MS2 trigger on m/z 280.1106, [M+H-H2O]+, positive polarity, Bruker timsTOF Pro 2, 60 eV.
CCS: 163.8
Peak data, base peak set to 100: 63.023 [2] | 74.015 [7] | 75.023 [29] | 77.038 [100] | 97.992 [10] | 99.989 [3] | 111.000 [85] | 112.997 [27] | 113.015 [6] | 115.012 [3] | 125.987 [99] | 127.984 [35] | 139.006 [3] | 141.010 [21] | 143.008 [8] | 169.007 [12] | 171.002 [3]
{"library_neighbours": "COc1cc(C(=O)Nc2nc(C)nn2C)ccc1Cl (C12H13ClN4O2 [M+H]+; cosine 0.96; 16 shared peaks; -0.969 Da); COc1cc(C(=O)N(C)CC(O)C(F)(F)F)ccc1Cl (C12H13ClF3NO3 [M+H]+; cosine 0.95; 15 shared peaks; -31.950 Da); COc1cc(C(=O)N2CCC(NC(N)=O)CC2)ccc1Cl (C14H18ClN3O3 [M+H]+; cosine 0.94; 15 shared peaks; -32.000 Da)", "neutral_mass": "297.1132", "formula": "C15H20ClNO3", "diagnostic_ions": "77.038 = phenyl", "smiles": "C1(C(C)(C)O)CCCN1C(=O)c1ccc(Cl)c(OC)c1"}
